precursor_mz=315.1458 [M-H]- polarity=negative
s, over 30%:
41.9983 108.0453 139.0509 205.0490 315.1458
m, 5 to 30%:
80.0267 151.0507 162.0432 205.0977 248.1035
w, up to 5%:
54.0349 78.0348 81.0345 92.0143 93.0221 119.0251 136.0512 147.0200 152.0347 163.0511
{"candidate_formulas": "C16H28O2S2 (0.0 ppm), C11H21ClN8O (+1.2 ppm), C16H20N4O3 (-1.5 ppm), C9H17FN10O2 (+3.4 ppm); 20 CHNOPSFCl formulas within 5 ppm", "formula": "C16H20N4O3", "precursor_ion": "C16H19N4O3-", "fragments": "205.0977 C11H13N2O2-; 139.0509 C6H7N2O2-; 108.0453 C6H6NO-; 80.0267 C5H4O-; 41.9983 CNO-", "smiles": "CC(C)C(NC(=O)c1cccc(=O)n1C)c1nc(C2CC2)no1", "instrument": "Orbitrap ID-X, MSn scans merged into one pseudo-MS2", "collision_energy": "merged NCE 20/30/40/60"}
